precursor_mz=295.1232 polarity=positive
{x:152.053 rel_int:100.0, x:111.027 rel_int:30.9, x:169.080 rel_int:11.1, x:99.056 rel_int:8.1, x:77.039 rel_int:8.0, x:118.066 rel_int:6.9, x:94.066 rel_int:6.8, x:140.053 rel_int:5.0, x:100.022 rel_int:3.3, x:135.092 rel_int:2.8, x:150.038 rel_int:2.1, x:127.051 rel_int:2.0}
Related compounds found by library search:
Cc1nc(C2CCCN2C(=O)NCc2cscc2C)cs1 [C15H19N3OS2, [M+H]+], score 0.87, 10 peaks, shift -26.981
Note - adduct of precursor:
[M+H]+
Molecular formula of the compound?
C13H18N4O2S
Main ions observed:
169.080 C8H13N2S+, 152.053 C8H10NS+, 140.053 C7H10NS+, 118.066 C8H8N+, 111.027 C6H7S+, 100.022 C4H6NS+, 99.056 C4H7N2O+, 94.066 C6H8N+
Give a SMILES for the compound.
Cc1nc(C2CCCN2C(=O)C2(NC(N)=O)CC2)cs1
Which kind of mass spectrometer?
Bruker timsTOF Pro 2
Energy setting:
40 eV
Collision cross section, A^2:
163.1
